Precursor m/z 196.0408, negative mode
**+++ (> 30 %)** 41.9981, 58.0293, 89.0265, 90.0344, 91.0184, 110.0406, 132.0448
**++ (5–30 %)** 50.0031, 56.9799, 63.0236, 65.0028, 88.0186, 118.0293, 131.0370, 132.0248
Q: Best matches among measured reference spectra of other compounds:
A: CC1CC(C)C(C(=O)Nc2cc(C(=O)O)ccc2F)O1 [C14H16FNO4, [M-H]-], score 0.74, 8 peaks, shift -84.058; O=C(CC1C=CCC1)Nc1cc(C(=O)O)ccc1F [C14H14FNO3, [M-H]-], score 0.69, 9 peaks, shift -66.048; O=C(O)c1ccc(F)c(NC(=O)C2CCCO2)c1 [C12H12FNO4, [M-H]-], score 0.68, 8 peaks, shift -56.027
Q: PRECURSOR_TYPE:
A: [M-H]-
Q: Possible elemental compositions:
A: C4H9ClFN5O (+0.6 ppm), C5H7N7S (-1.5 ppm), C7H10F3NS (-2.7 ppm), C6H13Cl2N3 (-2.9 ppm), C9H8FNO3 (-3.8 ppm); 6 CHNOPSFCl formulas within 5 ppm
Q: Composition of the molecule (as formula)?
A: C9H8FNO3
Q: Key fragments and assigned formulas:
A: 110.0406 C6H5FN-, 90.0344 C6H4N-, 89.0265 C6H3N-, 58.0293 C2H4NO-, 41.9981 CNO-
Q: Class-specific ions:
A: 41.9981 = cyanate
Q: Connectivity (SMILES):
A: c1cc(C(=O)O)cc(NC(C)=O)c1F
Q: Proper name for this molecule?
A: 3-acetamido-4-fluorobenzoic acid
Q: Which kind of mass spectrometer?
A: Orbitrap ID-X
Q: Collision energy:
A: NCE 60%
